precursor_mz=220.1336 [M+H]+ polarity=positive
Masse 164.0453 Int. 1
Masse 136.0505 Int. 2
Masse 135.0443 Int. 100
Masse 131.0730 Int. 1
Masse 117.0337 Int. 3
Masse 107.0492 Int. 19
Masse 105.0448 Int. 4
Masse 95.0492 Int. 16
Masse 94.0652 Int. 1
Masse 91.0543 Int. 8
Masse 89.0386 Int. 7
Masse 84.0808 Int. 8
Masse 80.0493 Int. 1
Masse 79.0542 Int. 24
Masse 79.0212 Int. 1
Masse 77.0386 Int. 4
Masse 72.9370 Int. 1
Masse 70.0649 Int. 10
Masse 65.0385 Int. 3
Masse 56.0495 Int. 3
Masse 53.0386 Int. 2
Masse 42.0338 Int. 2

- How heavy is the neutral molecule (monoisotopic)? 219.1259
- MolecularFormula: C13H17NO2
- Which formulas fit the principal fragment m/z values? 135.0443 C8H7O2+, 107.0492 C7H7O+, 95.0492 C6H7O+, 79.0542 C6H7+, 70.0649 C4H8N+
- Is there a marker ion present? 91.0543 = benzyl/tropylium; 84.0808 = tetrahydropyridinium (piperidine type); 77.0386 = phenyl
- What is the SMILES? O=C(O)c1cccc(CN2CCCCC2)c1
- Identify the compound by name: 3-(piperidin-1-ylmethyl)benzoic acid
- Which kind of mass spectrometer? Orbitrap ID-X
- Collision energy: NCE 60
